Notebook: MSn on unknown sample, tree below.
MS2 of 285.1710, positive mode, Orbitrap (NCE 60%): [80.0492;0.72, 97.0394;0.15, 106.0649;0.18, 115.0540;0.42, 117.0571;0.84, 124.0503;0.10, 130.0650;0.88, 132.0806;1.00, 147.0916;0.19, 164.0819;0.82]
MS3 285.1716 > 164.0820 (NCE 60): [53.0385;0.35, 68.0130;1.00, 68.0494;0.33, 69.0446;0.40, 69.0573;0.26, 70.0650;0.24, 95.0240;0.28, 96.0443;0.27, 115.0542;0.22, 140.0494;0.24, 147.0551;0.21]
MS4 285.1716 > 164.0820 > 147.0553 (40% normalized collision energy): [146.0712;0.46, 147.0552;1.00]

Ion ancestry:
C16H21N4O+ -(C8H11N)-> C8H10N3O+ -(H3N)-> C8H7N2O+
1. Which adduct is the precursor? [M+H]+
2. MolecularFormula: C16H20N4O
3. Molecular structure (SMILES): CC(C)Oc1nccnc1N1CCCC1c1cccnc1
